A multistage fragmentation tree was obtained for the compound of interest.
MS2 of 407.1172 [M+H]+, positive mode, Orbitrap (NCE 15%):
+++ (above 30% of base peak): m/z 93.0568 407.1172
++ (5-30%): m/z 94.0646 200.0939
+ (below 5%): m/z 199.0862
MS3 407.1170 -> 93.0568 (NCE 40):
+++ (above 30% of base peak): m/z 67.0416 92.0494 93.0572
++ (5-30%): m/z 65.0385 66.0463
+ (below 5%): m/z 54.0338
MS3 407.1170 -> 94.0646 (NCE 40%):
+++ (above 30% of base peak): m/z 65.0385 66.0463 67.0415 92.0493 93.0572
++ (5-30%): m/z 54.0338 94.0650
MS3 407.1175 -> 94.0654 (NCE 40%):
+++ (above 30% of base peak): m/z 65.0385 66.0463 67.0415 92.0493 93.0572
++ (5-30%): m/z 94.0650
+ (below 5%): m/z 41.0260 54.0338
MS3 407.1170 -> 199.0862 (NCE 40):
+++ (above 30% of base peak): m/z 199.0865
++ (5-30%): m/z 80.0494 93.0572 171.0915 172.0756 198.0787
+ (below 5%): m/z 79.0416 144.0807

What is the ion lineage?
C21H19N4O3S+ -(C15H12N3O3S)-> C6H7N+
C21H19N4O3S+ -(C15H11N3O3S)-> C6H8N+
C21H19N4O3S+ -(C15H11N3O3S)-> C6H8N+
Formula: C21H18N4O3S
Smiles: c1cc(NS(=O)(=O)c2cnn(-c3ccccc3)c2)ccc1OCc1ccncc1
